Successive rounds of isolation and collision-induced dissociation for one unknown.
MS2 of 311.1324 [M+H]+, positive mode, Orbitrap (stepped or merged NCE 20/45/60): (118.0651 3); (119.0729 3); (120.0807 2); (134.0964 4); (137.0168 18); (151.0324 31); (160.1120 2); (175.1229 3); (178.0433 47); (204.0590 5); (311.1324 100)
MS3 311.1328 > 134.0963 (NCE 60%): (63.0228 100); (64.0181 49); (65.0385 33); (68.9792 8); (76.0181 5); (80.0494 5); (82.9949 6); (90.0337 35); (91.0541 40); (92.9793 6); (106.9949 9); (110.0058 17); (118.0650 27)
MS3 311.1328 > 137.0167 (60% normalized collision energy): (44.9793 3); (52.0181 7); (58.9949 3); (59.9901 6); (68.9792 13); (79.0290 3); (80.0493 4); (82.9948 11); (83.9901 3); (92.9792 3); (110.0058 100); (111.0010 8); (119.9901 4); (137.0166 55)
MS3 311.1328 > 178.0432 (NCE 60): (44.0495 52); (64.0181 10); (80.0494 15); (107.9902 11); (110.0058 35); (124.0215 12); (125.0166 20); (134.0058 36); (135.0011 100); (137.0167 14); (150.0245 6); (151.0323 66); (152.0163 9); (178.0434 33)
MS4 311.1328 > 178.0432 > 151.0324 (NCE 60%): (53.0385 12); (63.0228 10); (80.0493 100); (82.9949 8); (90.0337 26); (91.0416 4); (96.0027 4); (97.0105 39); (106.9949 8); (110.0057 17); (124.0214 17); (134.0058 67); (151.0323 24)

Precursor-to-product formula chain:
C17H19N4S+ -(C8H7N3S)-> C9H12N+
C17H19N4S+ -(C11H14N2)-> C6H5N2S+
C17H19N4S+ -(C9H11N)-> C8H8N3S+ -(CHN)-> C7H7N2S+
Q: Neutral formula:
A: C17H18N4S
Q: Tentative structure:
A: Cc1cccc(N2CCN(c3ncnc4ccsc34)CC2)c1
